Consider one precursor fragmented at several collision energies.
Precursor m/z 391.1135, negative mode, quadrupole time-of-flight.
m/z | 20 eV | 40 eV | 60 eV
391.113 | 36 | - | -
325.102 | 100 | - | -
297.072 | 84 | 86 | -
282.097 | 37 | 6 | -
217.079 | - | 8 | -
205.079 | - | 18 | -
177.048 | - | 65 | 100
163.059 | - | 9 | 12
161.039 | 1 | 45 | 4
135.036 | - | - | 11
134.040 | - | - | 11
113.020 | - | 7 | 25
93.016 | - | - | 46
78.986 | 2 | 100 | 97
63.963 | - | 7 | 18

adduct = [M+HCOO]-
fragments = 325.102 C15H18FN2O3S-, 161.039 C5H9N2O2S-, 134.040 C8H5FN-, 78.986 CH3O2S-, 63.963 O2S-
formula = C15H20F2N2O3S
smiles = CS(=O)(=O)CCCNC(=O)NC1(c2ccc(F)cc2F)CCC1
